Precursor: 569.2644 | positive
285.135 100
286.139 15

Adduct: [2M+H]+
Formula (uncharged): C15H16N4O2
Formula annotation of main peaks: 285.135 C15H17N4O2+
How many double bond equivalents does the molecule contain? 10
MS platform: Bruker timsTOF Pro 2
Collision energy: 20 eV
Collision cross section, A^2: 239.4
